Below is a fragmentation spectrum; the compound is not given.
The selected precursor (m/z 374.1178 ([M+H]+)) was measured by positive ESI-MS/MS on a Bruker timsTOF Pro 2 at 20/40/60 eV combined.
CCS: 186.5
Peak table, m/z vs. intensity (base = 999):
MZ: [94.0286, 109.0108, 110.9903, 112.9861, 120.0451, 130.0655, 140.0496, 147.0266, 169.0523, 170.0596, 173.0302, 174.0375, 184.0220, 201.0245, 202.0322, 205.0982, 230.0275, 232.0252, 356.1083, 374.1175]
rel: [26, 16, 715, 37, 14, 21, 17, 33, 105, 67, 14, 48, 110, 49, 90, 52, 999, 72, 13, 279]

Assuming [M+H]+, subtracting the adduct gives 374.1178 - 1.0073 = 373.1105 Da for the neutral.
Only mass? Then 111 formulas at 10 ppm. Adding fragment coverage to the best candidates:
C11H25ClN5O3PS +0.3 ppm, 87%
C11H19N9O2S2 +0.6 ppm, 89%
C10H21ClFN7O3S +1.6 ppm, 84%
C12H18F3N3O7 +2.2 ppm, 86%
C18H19N3O4S +2.4 ppm, 97%
The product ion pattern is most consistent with C18H19N3O4S (mass error +2.4 ppm, RDBE 11).
How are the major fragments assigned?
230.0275 C12H8NO2S+, loss of C6H12N2O2
205.0982 C11H13N2O2+, loss of C7H7NO2S
202.0322 C11H8NOS+, loss of C7H12N2O3
184.0220 C11H6NS+, loss of C7H14N2O4
110.9903 C5H3OS+, loss of C13H17N3O3
Annotated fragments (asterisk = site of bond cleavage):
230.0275 *C(=O)c1cccc(NC(=O)c2cccs2)c1
205.0982 *Nc1cccc(C(=O)N2CCOC(*)C2)c1
202.0322 *c1cccc(NC(=O)c2cccs2)c1
110.9903 *C(=O)c1cccs1
With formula C18H19N3O4S, the structure that explains the spectrum is CNC(=O)C1CN(C(=O)c2cccc(NC(=O)c3cccs3)c2)CCO1.
